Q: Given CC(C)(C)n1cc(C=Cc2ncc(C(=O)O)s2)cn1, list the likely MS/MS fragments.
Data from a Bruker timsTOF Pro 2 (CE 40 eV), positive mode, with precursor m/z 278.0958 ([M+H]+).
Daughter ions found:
86.0060	19	C3H4NS+
92.0498	10	C6H6N+
93.0448	20	C5H5N2+
117.0573	11	C8H7N+
124.0222	25
129.9963	22	C4H4NO2S+
132.0558	12
137.0172	12
143.0490	10
149.0169	19
149.0296	11
150.0379	14
151.0328	37
161.0170	16	C8H5N2S+
176.0281	59	C8H6N3S+
177.0115	12
178.0431	10	C8H8N3S+
195.0225	35
204.0228	29	C9H6N3OS+
222.0338	100	C9H8N3O2S+
